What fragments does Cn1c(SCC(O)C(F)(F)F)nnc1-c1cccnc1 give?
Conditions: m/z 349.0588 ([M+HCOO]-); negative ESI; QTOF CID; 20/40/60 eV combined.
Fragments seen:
>30%: [191.0394	175.0635]
5-30%: [159.0680]
<5%: [349.0566	159.0636]
Collision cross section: 167.2
